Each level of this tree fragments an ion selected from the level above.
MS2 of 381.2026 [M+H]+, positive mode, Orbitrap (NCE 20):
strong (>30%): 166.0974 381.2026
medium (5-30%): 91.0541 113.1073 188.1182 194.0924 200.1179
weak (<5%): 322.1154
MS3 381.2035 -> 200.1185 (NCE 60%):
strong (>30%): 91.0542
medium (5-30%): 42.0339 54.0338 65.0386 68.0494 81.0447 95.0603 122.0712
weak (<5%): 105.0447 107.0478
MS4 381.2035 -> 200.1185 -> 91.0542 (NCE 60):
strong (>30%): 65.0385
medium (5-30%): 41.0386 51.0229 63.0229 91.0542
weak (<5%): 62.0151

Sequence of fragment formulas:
C20H25N6O2+ -(C8H11N3O2)-> C12H14N3+ -(C5H7N3)-> C7H7+
Formula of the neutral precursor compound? C20H24N6O2
Translate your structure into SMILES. Cc1cc(NC(=O)Cn2nc3n(c2=O)CCCCC3)n(Cc2ccccc2)n1
